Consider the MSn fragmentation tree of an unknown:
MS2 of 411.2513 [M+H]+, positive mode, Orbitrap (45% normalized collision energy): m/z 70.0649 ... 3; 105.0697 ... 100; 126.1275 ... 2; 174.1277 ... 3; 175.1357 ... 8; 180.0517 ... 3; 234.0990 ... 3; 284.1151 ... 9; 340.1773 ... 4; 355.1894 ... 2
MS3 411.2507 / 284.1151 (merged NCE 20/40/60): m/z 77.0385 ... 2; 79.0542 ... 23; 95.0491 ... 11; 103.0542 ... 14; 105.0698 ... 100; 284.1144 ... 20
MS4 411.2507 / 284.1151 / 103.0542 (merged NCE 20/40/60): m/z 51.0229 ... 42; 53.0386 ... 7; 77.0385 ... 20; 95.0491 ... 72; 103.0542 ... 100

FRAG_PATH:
C22H31N6O2+, minus C8H17N gives C14H14N5O2+, minus C6H7N5O2 gives C8H7+
Which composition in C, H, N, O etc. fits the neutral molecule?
C22H30N6O2
What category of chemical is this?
Pteridines and derivatives
Report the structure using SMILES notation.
c12nc(OCCCC)nc(N)c1NC(=O)CN2Cc1cccc(CN2CCCC2)c1
So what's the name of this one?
Vesatolimod
